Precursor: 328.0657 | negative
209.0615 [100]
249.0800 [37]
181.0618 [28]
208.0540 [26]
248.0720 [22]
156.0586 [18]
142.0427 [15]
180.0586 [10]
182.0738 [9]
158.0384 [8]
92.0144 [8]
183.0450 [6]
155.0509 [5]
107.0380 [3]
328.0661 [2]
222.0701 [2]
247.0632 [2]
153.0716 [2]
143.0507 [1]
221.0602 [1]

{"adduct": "[M-H]-", "formula": "C17H15NO4S", "smiles": "COc1ccc(S(=O)(=O)Nc2cccc(O)c2)c2ccccc12", "name": "N-(3-hydroxyphenyl)-4-methoxynaphthalene-1-sulfonamide", "instrument": "Bruker timsTOF Pro 2", "collision_energy": "40 eV", "ccs": "175.7"}
